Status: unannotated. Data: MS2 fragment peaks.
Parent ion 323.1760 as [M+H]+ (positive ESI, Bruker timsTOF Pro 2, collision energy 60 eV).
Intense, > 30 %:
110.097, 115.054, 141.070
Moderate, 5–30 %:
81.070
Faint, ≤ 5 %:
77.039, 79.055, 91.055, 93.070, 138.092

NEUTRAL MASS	322.1681
PRECURSOR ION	C20H23N2O2+
FRAGMENTS	141.070 C11H9+; 110.097 C7H12N+; 81.070 C6H9+
DIAGNOSTIC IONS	91.055 = benzyl/tropylium
FORMULA	C20H22N2O2
RDBE	11
GROUPS	amide; benzene ring; pyrrolidine
SMILES	NC(=O)C12CCCC1CN(C(=O)Cc1cccc3ccccc13)C2
